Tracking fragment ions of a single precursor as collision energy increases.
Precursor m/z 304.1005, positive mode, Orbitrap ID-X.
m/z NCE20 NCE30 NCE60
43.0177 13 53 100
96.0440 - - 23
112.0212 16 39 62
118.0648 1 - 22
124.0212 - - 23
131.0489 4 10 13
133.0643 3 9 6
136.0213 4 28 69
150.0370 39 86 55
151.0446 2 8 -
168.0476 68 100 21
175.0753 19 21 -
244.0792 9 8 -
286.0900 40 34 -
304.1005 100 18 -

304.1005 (C16H18NO3S+) dominates at low energy and 43.0177 (C2H3O+) at high energy.
What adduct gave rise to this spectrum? [M+H]+. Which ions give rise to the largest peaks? 286.0900 C16H16NO2S+, 175.0753 C11H11O2+, 168.0476 C8H10NOS+, 150.0370 C8H8NS+, 136.0213 C7H6NS+, 131.0489 C9H7O+, 124.0212 C6H6NS+, 112.0212 C5H6NS+. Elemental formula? C16H17NO3S. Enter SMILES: CC(=O)c1ccc(OCC(O)CSc2ccccn2)cc1.
